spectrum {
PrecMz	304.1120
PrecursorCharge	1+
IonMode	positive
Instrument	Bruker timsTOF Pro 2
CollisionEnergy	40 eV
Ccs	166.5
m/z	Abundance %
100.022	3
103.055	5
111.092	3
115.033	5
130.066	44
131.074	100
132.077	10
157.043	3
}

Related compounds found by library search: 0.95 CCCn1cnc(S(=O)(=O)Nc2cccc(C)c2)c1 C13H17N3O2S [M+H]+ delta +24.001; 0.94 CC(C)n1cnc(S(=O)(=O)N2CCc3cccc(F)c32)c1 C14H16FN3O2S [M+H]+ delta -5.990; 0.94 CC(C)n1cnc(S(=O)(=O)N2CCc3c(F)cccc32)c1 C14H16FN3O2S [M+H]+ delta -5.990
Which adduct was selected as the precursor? [M+H-NH3]+
What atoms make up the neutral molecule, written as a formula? C15H20N4O2S
SMILES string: c1(C)nc(S(=O)(=O)NC2Cc3ccccc3C2N)cn1CC
